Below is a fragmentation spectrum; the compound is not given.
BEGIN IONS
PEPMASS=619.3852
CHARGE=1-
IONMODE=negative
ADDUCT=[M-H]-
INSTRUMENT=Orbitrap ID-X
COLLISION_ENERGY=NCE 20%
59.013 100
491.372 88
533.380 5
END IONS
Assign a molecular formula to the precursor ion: C35H55O9-. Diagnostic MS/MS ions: 59.013 = acetate or sugar cross-ring ion. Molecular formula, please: C35H56O9. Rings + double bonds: 8. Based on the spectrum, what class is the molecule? Triterpenoids. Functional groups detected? carboxylic acid; ester; alcohol; steroid-type tetracycle. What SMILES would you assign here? C=C(C)C(O)CCC(C)(O)C1(O)CCC2(C)C1C(OC(C)=O)CC1C3(C)CCC(OC(=O)CC(=O)O)C(C)(C)C3CCC12C. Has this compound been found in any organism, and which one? Betula pendula.
